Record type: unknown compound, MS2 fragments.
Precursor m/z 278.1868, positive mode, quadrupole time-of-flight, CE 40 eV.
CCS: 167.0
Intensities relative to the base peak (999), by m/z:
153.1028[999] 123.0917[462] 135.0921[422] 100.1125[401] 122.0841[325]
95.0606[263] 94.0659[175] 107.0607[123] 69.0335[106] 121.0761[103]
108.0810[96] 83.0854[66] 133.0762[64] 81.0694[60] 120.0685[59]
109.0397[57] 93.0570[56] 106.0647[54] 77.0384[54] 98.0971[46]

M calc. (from [M+H-CH3OH]+): 278.1868 + 31.0189 = 309.2057 Da
With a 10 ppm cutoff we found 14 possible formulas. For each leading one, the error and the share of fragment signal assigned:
C16H27N3O3 +1.6 ppm, 100%
C10H28N7O2P +4.9 ppm, 78%
C9H24FN9O2 +6.6 ppm, 78%
C16H27N3O3 is favoured by the fragmentation data (+1.6 ppm; RDBE 5).
Can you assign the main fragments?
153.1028 C8H13N2O+, loss of C7H11NO
135.0921 C8H11N2+, loss of C7H13NO2
123.0917 C7H11N2+, loss of C8H13NO2
122.0841 C7H10N2+, loss of C8H14NO2
107.0607 C6H7N2+, loss of C9H17NO2
100.1125 C6H14N+, loss of C9H10N2O2
95.0606 C5H7N2+, loss of C10H17NO2
94.0659 C6H8N+, loss of C9H16N2O2
69.0335 C4H5O+, loss of C11H19N3O
Result: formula C16H27N3O3, SMILES CCC(CC)(CNC(=O)C1CCOC1c1ccnn1C)OC
Similar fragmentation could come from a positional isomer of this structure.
